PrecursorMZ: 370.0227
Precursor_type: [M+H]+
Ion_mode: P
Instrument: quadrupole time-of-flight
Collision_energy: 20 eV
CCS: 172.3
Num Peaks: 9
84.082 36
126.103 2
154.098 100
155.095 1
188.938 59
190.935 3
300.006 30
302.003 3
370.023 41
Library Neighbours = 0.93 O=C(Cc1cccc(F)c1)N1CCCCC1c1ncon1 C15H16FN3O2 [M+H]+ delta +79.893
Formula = C14H16BrN3O2S
Precursor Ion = C14H17BrN3O2S+
Fragments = 188.938 C6H6BrS+, 154.098 C7H12N3O+, 84.082 C5H10N+
Diagnostic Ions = 84.082 = tetrahydropyridinium (piperidine type)
Rdbe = 8
Smiles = CC(C(=O)N1CCCCC1c1ncon1)c1ccc(Br)s1
